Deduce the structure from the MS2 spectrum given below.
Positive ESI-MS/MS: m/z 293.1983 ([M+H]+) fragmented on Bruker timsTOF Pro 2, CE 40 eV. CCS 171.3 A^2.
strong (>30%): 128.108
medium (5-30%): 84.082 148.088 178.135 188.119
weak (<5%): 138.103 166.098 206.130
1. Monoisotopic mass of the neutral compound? 292.1899
2. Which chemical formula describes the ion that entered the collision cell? C15H25N4O2+
3. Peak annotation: 188.119 C11H14N3+; 178.135 C10H16N3+; 148.088 C8H10N3+; 128.108 C7H14NO+; 84.082 C5H10N+
4. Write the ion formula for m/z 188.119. C11H14N3+
5. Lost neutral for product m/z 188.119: C4H11NO2
6. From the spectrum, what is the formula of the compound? C15H24N4O2
7. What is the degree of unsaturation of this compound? 6
8. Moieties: amide; tertiary amine; morpholine; pyrazole
9. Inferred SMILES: CC(C)(C(=O)Nc1cc2n(n1)CCCC2)N1CCOCC1
